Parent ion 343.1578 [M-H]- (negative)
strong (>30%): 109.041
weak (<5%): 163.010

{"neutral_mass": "344.1649", "formula": "C18H21FN4O2", "precursor_ion": "C18H20FN4O2-", "fragments": "109.041 C5H5N2O-", "name": "1-[(5-cyclopropyl-1,2,4-oxadiazol-3-yl)methyl]-N-(3-fluorophenyl)piperidine-4-carboxamide", "smiles": "O=C(Nc1cccc(F)c1)C1CCN(Cc2noc(C3CC3)n2)CC1", "instrument": "Bruker timsTOF Pro 2", "collision_energy": "40 eV", "ccs": "206.7"}
